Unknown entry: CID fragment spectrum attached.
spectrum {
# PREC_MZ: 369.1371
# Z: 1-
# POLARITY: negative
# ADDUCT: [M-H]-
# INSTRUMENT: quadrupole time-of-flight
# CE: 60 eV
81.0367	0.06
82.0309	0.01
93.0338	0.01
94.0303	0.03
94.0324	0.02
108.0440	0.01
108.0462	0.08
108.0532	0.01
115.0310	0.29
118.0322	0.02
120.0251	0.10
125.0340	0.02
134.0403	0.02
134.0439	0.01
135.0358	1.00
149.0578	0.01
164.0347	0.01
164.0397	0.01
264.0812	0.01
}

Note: [M-H]- assumed; M = 369.1371 + 1.0073 = 370.1444 Da.
Q: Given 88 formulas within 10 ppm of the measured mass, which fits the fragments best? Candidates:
C19H19FN4O3 +0.7 ppm, 100%
C16H20F2N4O4 -2.4 ppm, 100%
C13H20FN8O2P +3.5 ppm, 100%
Although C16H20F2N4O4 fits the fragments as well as C19H19FN4O3 does, the formula is C19H19FN4O3 (+0.7 ppm, RDBE 12).
Key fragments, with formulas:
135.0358 C7H4FN2-, loss of C12H14N2O3
120.0251 C7H3FN-, loss of C12H15N3O3
Give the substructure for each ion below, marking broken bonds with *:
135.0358 *N(*)c1cccc(F)c1C#N
120.0251 *c1cccc(F)c1C#N
Assigned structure Cc1occc1C(=O)NCC(=O)N1CCN(c2cccc(F)c2C#N)CC1; molecular formula C19H19FN4O3.
